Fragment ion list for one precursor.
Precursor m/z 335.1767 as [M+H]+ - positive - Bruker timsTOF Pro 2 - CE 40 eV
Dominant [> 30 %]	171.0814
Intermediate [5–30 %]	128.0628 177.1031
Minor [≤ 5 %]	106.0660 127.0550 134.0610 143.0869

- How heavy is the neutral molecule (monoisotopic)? 334.1681
- Parent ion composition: C21H23N2O2+
- What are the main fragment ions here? 177.1031 C10H13N2O+, 171.0814 C12H11O+, 128.0628 C10H8+
- m/z 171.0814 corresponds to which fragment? C12H11O+
- Loss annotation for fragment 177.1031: C11H10O
- Which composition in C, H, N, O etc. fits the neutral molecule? C21H22N2O2
- Sum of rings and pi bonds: 12
- Predicted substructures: amide, aniline nitrogen, benzene ring, furan
- Structure, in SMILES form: Cc1ccc(-c2ccc(CNc3cccc(C(=O)N(C)C)c3)o2)cc1
- Can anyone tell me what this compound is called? N,N-dimethyl-3-({[5-(4-methylphenyl)furan-2-yl]methyl}amino)benzamide
